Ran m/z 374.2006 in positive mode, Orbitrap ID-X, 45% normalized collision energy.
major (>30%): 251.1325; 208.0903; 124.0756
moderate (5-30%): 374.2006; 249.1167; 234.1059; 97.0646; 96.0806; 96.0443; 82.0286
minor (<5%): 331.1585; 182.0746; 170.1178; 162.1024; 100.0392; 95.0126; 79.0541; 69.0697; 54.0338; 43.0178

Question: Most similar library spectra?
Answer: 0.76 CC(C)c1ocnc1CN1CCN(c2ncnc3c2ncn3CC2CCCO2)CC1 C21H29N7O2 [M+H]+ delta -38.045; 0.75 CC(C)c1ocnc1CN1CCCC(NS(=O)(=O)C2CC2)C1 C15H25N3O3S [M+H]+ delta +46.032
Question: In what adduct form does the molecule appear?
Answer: [M+H]+
Question: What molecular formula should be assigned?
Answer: C19H27N5OS
Question: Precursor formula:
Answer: C19H28N5OS+
Question: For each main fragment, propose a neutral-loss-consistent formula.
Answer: 251.1325 C12H19N4S+, 249.1167 C12H17N4S+, 234.1059 C12H16N3S+, 208.0903 C10H14N3S+, 124.0756 C7H10NO+, 96.0806 C6H10N+, 96.0443 C5H6NO+, 82.0286 C4H4NO+
Question: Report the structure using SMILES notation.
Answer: CSc1nc(C2CC2)cc(N2CCN(Cc3ncoc3C(C)C)CC2)n1
